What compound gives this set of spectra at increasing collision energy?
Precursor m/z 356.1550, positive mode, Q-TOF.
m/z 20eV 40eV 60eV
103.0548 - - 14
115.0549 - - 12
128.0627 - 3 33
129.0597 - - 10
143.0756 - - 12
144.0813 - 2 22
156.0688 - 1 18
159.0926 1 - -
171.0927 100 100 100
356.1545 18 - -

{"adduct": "[M+H]+", "fragments": "171.0927 C11H11N2+; 156.0688 C10H8N2+; 103.0548 C8H7+", "formula": "C18H21N5OS", "smiles": "Cc1cc(-n2cccn2)ccc1CNc1nc(C2CCOCC2)ns1"}
